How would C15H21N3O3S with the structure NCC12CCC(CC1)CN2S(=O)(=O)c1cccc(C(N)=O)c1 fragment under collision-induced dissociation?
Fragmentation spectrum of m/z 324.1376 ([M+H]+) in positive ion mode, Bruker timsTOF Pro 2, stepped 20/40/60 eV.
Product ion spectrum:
MODERATE (5-30%) at m/z 75.023 [C6H3+] 79.055 [C6H7+] 91.055 [C7H7+].
MAJOR (above 30% of base peak) at m/z 92.050 [C6H6N+] 103.018 [C7H3O+] 107.086 [C8H11+] 120.045 [C7H6NO+] 124.113 [C8H14N+] 184.007 [C7H6NO3S+] 213.033 [C8H9N2O3S+] 307.111 [C15H19N2O3S+] 324.138 [C15H22N3O3S+].
